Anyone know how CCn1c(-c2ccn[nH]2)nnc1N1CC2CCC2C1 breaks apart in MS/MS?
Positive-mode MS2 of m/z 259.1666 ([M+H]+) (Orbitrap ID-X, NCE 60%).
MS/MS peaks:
Product m/z, Intensity [%]
58.040, 14
79.054, 25
81.045, 13
81.070, 28
94.040, 25
96.056, 17
151.073, 37
163.073, 100
189.089, 66
201.089, 13
203.104, 36
231.136, 22
